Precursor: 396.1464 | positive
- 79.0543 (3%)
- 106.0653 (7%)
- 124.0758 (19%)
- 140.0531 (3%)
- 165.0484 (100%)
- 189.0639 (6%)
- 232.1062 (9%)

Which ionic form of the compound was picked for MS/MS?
[M+H]+
Top-ranked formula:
C18H20F3N5S
Compute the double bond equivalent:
10
Molecular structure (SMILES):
C1CN(C(=S)Nc2cc(C)cc(C)n2)CCN1c1ccc(C(F)(F)F)cn1
MS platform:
Orbitrap ID-X
Which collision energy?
NCE 15/20/60 merged
